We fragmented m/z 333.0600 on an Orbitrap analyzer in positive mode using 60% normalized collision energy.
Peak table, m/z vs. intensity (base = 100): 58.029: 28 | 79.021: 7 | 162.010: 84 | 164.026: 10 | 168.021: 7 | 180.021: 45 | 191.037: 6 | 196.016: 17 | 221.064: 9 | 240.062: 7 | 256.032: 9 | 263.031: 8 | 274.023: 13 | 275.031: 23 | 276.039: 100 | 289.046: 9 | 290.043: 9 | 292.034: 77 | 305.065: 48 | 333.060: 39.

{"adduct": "[M+H]+", "precursor_ion": "C17H12ClF2N2O+", "formula": "C17H11ClF2N2O", "groups": "amide, benzene ring, pyridine, aryl fluoride, aryl chloride", "smiles": "CNC(=O)c1cc(-c2c(F)cccc2F)nc2ccc(Cl)cc12"}
